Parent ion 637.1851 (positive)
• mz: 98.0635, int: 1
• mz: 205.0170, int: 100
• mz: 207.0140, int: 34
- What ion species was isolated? [2M+H]+
- Neutral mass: 318.0884
- Which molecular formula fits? C15H15ClN4O2
- Fragmentation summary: 205.0170 C10H6ClN2O+
- Functional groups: amide; lactam; benzene ring; pyrazole; aryl chloride
- Enter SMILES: O=C1CCC(CNC(=O)c2c[nH]nc2-c2cccc(Cl)c2)N1
- Instrument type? Bruker timsTOF Pro 2
- CE: 60 eV
- CCS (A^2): 236.0
